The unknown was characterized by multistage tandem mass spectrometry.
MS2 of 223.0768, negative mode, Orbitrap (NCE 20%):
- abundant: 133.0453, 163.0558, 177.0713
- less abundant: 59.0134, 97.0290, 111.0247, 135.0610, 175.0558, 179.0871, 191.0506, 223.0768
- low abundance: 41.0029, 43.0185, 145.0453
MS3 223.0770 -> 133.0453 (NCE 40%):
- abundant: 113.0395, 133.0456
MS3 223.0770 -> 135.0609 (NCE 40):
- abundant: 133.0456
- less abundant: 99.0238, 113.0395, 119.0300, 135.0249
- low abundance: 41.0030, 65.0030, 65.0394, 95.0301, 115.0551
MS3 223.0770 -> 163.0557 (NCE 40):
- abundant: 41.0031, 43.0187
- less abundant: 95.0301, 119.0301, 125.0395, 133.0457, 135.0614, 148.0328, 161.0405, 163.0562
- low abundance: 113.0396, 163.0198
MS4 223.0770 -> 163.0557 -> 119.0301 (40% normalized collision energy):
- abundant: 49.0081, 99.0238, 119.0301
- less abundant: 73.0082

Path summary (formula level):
C12H12FO3- -(C3H6O3)-> C9H6F-
C12H12FO3- -(C3H4O3)-> C9H8F-
C12H12FO3- -(C2H4O2)-> C10H8FO- -(C2H4O)-> C8H4F-
State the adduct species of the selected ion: [M-H]-
Formula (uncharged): C12H13FO3
Report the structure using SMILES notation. O=C(O)C1(c2ccc(F)cc2)CCOCC1
